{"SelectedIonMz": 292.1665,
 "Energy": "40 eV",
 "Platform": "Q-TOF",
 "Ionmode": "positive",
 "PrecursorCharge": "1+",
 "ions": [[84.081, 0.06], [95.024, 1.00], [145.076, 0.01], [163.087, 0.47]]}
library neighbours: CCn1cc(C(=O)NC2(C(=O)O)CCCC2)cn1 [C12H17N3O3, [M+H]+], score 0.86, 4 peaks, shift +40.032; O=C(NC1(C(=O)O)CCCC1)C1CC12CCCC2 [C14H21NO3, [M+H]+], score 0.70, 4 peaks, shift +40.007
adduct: [M+H]+
neutral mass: 291.1583
candidate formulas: C14H26ClNO3 (-3.1 ppm), C15H21N3O3 (+3.2 ppm), C9H22N7O2P (+6.7 ppm); 15 CHNOPSFCl formulas within 10 ppm
formula: C15H21N3O3
smiles: O=C(O)C1CCCCN1C(=O)c1ccn(C2CCCC2)n1
